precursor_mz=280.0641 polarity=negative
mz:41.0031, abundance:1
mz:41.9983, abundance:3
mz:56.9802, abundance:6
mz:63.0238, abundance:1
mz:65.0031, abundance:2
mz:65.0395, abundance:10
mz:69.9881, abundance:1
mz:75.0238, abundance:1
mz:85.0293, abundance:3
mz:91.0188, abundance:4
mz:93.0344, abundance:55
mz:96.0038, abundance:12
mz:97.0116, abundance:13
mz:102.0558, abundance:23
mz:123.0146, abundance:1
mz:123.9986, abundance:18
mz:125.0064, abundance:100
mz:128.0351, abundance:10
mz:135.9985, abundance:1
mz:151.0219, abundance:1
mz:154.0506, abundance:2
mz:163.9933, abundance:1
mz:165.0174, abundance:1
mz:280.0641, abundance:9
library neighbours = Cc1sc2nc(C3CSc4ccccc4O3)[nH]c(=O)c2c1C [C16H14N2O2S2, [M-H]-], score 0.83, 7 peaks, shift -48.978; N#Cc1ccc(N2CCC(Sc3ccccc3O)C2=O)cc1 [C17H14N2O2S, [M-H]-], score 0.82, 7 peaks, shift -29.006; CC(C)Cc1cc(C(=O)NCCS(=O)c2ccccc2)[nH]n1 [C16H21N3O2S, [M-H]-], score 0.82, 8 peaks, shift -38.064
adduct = [M-H]-
formula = C13H15NO4S
fragments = 125.0064 C6H5OS-, 123.9986 C6H4OS-, 102.0558 C4H8NO2-, 97.0116 C5H5S-, 93.0344 C6H5O-
diagnostic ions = 41.9983 = cyanate
rdbe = 7
smiles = c1cccc2c1OC(C(=O)NC(C)(C)C(=O)O)CS2
instrument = Orbitrap ID-X, MSn scans merged into one pseudo-MS2
collision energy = merged NCE 20/30/40/60
